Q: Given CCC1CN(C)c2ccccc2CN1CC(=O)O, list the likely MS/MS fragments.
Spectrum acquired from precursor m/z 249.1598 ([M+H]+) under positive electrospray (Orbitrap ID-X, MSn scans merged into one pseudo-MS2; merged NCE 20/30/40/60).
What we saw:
m/z (Th)	Rel. Int.
91.054	81
106.065	68
107.073	58
118.065	100
120.081	62
144.081	96
145.089	69
158.096	58
